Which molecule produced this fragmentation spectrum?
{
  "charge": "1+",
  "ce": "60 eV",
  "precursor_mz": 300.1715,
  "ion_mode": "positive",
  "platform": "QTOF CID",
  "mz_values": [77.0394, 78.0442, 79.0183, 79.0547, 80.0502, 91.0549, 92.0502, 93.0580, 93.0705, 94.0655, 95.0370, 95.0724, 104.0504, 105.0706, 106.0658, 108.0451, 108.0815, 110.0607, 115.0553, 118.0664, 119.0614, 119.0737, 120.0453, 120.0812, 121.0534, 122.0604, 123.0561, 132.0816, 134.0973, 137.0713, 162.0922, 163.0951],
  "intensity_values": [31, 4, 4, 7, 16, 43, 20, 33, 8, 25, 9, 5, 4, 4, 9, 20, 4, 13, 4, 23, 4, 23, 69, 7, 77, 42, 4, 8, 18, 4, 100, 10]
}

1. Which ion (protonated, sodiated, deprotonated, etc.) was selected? [M+H]+
2. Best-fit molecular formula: C17H21N3O2
3. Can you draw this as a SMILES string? COc1cnccc1CNC(=O)c1cc(C)n(C2CC2)c1C
